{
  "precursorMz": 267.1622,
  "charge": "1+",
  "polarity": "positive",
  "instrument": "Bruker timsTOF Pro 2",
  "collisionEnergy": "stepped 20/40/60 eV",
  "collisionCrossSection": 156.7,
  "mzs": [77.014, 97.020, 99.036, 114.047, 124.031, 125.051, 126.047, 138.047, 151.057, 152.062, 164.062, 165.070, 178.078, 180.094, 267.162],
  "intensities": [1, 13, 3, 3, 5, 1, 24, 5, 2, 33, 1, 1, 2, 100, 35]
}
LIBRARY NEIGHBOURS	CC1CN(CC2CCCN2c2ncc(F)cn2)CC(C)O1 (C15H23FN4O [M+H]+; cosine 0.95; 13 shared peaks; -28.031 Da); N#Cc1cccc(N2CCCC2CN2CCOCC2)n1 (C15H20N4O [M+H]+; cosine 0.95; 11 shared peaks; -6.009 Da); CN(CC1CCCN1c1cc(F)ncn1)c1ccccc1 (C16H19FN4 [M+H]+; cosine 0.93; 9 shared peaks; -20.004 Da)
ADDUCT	[M+H]+
FORMULA	C13H19FN4O
FRAGMENTS	180.094 C9H11FN3+; 152.062 C7H7FN3+; 138.047 C6H5FN3+; 126.047 C5H5FN3+; 124.031 C5H3FN3+; 97.020 C4H2FN2+
RDBE	6
SMILES	Fc1cnc(N2CCCC2CN2CCOCC2)nc1
